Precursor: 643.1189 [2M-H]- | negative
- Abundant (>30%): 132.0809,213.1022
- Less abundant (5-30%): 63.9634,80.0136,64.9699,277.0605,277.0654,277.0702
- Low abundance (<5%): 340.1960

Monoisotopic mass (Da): 322.0623. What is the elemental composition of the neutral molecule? C14H14N2O5S. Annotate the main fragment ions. 277.0654 C13H13N2O3S-, 132.0809 C9H10N-, 80.0136 C4H2NO-, 64.9699 HO2S-, 63.9634 O2S-. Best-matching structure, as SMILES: O=C(O)C1CCN(S(=O)(=O)Cc2ccon2)c2ccccc21. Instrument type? Bruker timsTOF Pro 2. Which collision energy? 40 eV. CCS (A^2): 230.4.
